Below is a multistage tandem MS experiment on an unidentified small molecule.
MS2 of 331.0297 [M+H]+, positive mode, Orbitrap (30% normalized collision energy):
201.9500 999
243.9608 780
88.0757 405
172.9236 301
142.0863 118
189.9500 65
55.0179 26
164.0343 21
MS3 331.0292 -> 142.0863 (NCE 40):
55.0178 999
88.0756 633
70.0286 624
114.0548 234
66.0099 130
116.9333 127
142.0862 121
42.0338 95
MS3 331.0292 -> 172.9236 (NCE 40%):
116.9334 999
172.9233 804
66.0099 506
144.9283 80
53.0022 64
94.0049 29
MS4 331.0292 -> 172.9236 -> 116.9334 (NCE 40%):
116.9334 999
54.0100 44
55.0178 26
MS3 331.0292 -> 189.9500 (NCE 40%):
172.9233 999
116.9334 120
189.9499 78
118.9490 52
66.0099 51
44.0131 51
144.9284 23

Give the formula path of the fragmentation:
C12H16BrN2O4+ -(C5H4BrNO2)-> C7H12NO2+
C12H16BrN2O4+ -(C7H14N2O2)-> C5H2BrO2+ -(C2O2)-> C3H2Br+
C12H16BrN2O4+ -(C7H11NO2)-> C5H5BrNO2+
What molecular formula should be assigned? C12H15BrN2O4. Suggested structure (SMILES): O=C(NCCC(=O)N1CCOCC1)c1ccc(Br)o1.
